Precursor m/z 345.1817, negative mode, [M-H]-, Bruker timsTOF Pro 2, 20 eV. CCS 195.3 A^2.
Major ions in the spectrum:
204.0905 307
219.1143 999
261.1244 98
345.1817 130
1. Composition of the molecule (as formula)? C19H26N2O4
2. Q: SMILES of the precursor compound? CN1C(=O)C(C)(C)COc2ccc(NC(=O)CC3(O)CCCC3)cc21
